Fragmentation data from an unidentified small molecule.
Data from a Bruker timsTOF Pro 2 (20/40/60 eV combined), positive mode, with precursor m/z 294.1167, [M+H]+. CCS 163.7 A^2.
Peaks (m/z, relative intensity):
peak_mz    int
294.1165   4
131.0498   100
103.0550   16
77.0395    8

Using [M+H]+, the arithmetic 294.1167 - 1.0073 gives 293.1094 Da for M.
The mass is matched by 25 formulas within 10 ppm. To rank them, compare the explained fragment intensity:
C15H17ClFN3 -0.3 ppm, 100%
C10H14F3N5O2 -1.8 ppm, 100%
C13H13F2N5O +2.1 ppm, 100%
C15H19NO3S +2.9 ppm, 100%
C13H16FN5S -5.5 ppm, 100%
Tie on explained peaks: C15H19NO3S vs C15H17ClFN3. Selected C15H19NO3S at +2.9 ppm, RDBE 7.
Which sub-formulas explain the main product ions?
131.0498 C9H7O+, loss of C6H13NO2S
103.0550 C8H7+, loss of C7H13NO3S
77.0395 C6H5+, loss of C9H15NO3S; phenyl
Result: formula C15H19NO3S, SMILES CC1CCN(Cc2coc3ccccc23)CCS1(=O)=O
